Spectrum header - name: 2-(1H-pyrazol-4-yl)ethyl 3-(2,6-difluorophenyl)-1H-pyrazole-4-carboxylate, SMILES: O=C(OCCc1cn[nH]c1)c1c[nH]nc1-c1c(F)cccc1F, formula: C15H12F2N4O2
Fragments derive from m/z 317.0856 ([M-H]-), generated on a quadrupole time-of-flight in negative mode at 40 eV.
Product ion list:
>30%: 203.0264 | 5-30%: 136.0200 159.0362 160.0201 179.0422
